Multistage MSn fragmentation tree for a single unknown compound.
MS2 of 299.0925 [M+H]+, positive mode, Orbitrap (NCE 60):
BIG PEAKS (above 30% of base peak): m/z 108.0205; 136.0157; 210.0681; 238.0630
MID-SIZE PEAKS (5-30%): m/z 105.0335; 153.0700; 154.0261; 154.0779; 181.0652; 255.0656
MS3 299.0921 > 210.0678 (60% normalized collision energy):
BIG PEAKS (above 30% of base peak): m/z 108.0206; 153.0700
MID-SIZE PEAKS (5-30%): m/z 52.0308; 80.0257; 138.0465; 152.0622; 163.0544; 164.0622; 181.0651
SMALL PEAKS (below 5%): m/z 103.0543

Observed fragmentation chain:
C17H15O5+ -(C3H5O3)-> C14H10O2+
{"formula": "C17H14O5", "np_class": "Shikimates and Phenylpropanoids > Flavonoids", "smiles": "COc1cc2oc(-c3ccccc3)cc(=O)c2c(O)c1OC", "name": "Mosloflavone", "reported_from": "Muntingia calabura, Mosla soochowensis, Mosla soochouensis and others"}
